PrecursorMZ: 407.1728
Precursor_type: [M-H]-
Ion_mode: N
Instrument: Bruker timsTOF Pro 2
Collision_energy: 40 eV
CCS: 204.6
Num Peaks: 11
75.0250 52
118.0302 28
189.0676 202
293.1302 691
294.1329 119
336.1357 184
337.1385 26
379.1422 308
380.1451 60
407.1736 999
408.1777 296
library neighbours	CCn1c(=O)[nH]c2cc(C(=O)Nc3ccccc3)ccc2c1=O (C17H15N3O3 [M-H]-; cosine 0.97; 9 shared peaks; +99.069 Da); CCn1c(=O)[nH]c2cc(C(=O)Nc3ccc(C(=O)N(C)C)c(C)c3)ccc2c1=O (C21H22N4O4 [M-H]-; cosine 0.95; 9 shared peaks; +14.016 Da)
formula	C22H24N4O4
fragments	379.1422 C20H19N4O4-; 189.0676 C10H9N2O2-; 75.0250 C6H3-
neutral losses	C2H4 (ethylene) to 379.1422
name	N-[3-(diethylcarbamoyl)phenyl]-3-ethyl-2,4-dioxo-1,2,3,4-tetrahydroquinazoline-7-carboxamide
smiles	CCN(CC)C(=O)c1cccc(NC(=O)c2ccc3c(=O)n(CC)c(=O)[nH]c3c2)c1
